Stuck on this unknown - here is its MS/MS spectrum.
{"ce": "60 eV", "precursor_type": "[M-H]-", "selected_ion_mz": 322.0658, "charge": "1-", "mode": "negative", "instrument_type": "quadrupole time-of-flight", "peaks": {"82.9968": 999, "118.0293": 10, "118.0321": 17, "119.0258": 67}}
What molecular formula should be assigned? C17H13N3O2S
Connectivity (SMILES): O=C(Nc1cccnc1)c1cccc(NC(=O)c2cccs2)c1
